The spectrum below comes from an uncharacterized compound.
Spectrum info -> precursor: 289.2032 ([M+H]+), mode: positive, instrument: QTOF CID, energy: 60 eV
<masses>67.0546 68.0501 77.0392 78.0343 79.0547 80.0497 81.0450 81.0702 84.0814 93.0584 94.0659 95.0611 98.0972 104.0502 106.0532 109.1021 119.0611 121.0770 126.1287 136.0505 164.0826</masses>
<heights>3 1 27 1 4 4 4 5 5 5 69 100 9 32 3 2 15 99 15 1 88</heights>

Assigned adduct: [M+H]+. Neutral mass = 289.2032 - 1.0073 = 288.1959 Da.
My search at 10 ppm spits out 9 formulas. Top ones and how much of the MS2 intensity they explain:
C13H25FN4O2 -0.8 ppm, 45%
C14H29N2O2P -2.6 ppm, 46%
C16H24N4O +3.2 ppm, 99%
C9H21FN10 +8.5 ppm, 71%
No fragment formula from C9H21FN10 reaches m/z 164.0826, yet C16H24N4O explains it as C8H10N3O+.
Selected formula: C16H24N4O (error +3.2 ppm, RDBE 7).
Taking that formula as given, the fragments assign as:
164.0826 C8H10N3O+, loss of C8H15N
126.1287 C8H16N+, loss of C8H9N3O
121.0770 C7H9N2+, loss of C9H16N2O
119.0611 C7H7N2+, loss of C9H18N2O
104.0502 C7H6N+, loss of C9H19N3O
98.0972 C6H12N+, loss of C10H13N3O
95.0611 C5H7N2+, loss of C11H18N2O
94.0659 C6H8N+, loss of C10H17N3O
77.0392 C6H5+, loss of C10H20N4O
Note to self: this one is O=C(NC1CCc2[nH]cnc2C1)N1CCC2(CCC2)CC1, C16H24N4O.
